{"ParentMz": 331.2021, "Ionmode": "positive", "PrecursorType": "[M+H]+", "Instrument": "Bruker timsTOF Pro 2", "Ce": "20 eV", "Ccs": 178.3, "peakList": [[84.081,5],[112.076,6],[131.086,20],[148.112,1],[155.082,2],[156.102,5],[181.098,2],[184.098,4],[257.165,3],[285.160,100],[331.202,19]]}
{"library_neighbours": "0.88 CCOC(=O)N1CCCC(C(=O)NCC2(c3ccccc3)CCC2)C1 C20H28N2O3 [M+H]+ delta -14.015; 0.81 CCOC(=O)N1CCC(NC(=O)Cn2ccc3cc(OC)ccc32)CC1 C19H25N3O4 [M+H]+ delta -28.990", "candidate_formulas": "C19H26N2O3 (+1.5 ppm), C16H27FN2O4 (-2.0 ppm), C14H27ClN6O (+4.0 ppm); 25 CHNOPSFCl formulas within 10 ppm", "formula": "C19H26N2O3", "fragments": "285.160 C17H21N2O2+, 131.086 C10H11+, 112.076 C6H10NO+", "groups": "amide; carbamate; benzene ring; piperidine", "smiles": "CCOC(=O)N1CCCC(C(=O)NC2CCC2c2ccccc2)C1"}
